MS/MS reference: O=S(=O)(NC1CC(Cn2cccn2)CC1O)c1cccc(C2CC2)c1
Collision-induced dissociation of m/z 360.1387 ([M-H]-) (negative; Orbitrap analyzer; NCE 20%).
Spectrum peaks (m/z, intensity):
m/z 67.0297 [3] C3H3N2-, 196.0432 [16] C9H10NO2S-, 360.1385 [100] C18H22N3O3S-.
